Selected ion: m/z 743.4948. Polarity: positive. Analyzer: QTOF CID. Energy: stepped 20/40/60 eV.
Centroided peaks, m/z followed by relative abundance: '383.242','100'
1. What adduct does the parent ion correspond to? [2M+Na]+
2. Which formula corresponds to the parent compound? C20H32N4O2
3. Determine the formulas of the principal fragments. 383.242 C20H32N4NaO2+
